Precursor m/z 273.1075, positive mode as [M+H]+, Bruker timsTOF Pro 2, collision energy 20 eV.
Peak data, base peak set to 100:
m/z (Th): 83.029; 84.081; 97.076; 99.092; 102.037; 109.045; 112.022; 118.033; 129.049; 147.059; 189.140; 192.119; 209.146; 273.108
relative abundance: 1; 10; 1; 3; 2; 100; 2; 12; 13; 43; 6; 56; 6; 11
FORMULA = C12H17FN2O2S
SMILES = NC1CCCN(S(=O)(=O)Cc2ccc(F)cc2)C1
